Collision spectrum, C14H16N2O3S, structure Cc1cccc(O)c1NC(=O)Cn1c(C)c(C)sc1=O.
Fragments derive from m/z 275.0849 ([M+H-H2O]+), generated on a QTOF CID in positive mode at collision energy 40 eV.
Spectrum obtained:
peak_mz|Height|Ion
87.027|40|
91.055|162|C7H7+
106.042|38|C7H6O+
114.038|81|C5H8NS+
116.050|68|C8H6N+
117.057|129|C8H7N+
118.066|101|C8H8N+
146.061|1000|C9H8NO+
